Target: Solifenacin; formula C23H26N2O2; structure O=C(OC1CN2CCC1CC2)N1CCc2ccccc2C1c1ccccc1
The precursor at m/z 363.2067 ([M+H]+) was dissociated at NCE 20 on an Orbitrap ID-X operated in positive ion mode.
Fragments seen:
363.2060 ... 100 = C23H27N2O2+
110.0959 ... 14 = C7H12N+
236.1063 ... 3 = C16H14NO+
